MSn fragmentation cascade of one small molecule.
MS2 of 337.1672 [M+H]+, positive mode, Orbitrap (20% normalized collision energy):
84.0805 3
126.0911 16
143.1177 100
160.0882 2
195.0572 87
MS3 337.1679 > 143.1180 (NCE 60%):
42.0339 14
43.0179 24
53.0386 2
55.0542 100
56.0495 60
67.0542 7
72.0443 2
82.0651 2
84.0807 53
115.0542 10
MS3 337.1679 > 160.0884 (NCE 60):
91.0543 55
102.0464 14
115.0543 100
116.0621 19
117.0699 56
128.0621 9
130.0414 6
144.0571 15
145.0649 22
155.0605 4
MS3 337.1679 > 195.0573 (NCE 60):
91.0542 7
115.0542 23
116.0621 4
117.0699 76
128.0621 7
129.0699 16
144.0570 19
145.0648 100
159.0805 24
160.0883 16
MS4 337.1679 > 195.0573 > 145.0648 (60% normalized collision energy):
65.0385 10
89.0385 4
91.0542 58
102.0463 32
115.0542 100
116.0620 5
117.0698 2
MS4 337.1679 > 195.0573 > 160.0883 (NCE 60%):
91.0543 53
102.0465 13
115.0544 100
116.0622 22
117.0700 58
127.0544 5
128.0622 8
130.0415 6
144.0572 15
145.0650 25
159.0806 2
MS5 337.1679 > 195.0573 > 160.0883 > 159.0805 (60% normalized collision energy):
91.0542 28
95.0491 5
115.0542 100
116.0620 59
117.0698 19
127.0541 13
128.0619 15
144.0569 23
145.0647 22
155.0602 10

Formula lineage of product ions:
C18H26ClN2O2+ -(C11H11ClO)-> C7H15N2O+
C18H26ClN2O2+ -(C7H14N2O)-> C11H12ClO+ -(CH3Cl)-> C10H9O+
C18H26ClN2O2+ -(C7H14N2O)-> C11H12ClO+ -(Cl)-> C11H12O+ -(H)-> C11H11O+
Question: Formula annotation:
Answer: C18H25ClN2O2
Question: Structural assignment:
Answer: COc1ccc2c(c1Cl)C(NC1CCN(C(C)=O)CC1)CCC2
